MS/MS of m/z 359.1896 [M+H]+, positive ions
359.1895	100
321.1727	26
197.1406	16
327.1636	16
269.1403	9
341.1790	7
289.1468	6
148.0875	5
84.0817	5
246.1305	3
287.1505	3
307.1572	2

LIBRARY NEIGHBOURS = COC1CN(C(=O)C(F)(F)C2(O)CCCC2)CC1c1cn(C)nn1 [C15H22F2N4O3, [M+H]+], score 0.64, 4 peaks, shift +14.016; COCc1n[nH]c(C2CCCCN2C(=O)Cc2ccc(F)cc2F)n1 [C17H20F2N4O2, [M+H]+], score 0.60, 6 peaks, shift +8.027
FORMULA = C16H24F2N4O3
FRAGMENTS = 341.1790 C16H23F2N4O2+, 327.1636 C15H21F2N4O2+, 289.1468 C12H19F2N4O2+, 269.1403 C12H18FN4O2+, 84.0817 C5H10N+
DIAGNOSTIC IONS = 84.0817 = tetrahydropyridinium (piperidine type)
GROUPS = amide, alcohol, methoxy, piperidine
SMILES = COCc1n[nH]c(C2CCCCN2C(=O)C(F)(F)C2(O)CCCC2)n1
INSTRUMENT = Bruker timsTOF Pro 2
COLLISION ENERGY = 20 eV
CCS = 180.2
